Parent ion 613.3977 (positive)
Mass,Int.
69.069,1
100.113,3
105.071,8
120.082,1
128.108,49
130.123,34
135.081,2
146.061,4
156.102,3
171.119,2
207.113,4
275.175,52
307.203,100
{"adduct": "[2M+H]+", "neutral_mass": "306.1943", "formula": "C17H26N2O3", "precursor_ion": "C34H53N4O6+", "smiles": "CCC1(C)CN(C(=O)NCc2cccc(COC)c2)CCO1", "instrument": "Bruker timsTOF Pro 2", "collision_energy": "stepped 20/40/60 eV", "ccs": "244.1"}
